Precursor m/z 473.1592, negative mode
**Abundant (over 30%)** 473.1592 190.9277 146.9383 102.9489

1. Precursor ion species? [M+Cl]-
2. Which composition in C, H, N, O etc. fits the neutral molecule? C23H26N4O5
3. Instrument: Orbitrap ID-X
4. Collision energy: merged NCE 15/20/30/60
